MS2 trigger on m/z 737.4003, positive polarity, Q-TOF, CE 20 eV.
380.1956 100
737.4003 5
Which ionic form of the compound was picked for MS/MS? [2M+Na]+. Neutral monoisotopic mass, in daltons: 357.2052. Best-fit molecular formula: C20H27N3O3. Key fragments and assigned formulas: 380.1956 C20H27N3NaO3+.
